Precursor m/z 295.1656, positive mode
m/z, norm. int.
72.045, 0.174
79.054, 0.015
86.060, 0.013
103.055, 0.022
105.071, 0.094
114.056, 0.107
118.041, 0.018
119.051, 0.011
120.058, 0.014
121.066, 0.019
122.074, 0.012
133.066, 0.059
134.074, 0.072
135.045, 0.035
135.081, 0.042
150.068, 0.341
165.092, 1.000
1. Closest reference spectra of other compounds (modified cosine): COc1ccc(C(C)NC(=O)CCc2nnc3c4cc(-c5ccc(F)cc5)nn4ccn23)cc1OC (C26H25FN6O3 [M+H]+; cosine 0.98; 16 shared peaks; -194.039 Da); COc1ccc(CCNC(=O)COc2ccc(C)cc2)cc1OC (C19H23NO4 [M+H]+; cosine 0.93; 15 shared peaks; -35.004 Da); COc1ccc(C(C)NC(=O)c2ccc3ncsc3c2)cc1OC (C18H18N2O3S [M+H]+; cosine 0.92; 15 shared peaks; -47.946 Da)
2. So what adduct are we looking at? [M+H]+
3. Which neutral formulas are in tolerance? C15H22N2O4 (+1.2 ppm), C13H19FN6O (-7.2 ppm), C13H21F3N2O2 (+9.6 ppm); 21 CHNOPSFCl formulas within 10 ppm
4. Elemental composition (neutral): C15H22N2O4
5. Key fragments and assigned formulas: 165.092 C10H13O2+, 150.068 C9H10O2+, 135.081 C9H11O+, 134.074 C9H10O+, 133.066 C9H9O+, 114.056 C5H8NO2+, 105.071 C8H9+, 72.045 C3H6NO+
6. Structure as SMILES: N(CCc1ccc(OC)c(OC)c1)C(=O)CCNC(C)=O
7. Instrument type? Bruker timsTOF Pro 2
8. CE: 40 eV
9. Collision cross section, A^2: 162.9
